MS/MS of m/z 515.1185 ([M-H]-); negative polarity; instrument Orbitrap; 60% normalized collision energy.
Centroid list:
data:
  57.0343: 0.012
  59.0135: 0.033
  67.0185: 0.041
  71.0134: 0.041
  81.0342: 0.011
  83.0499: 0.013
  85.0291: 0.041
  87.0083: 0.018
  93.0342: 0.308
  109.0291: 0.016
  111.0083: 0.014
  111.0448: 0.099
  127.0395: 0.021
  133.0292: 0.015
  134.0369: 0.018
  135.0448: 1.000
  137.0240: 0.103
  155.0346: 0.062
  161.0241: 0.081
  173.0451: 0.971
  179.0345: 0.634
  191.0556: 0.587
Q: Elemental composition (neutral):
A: C25H24O12
Q: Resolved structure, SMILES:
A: O=C(C=Cc1ccc(O)c(O)c1)OC1CC(O)(C(=O)O)CC(O)C1OC(=O)C=Cc1ccc(O)c(O)c1
